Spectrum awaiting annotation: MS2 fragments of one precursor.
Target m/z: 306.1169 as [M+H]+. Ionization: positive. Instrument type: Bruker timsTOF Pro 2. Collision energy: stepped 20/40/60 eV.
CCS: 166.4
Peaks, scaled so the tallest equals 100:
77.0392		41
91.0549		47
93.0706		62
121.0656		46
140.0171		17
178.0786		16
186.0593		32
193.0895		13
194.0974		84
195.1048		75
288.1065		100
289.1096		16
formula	C16H19NO3S
smiles	CCS(=O)(=O)c1ccccc1NCc1ccccc1CO
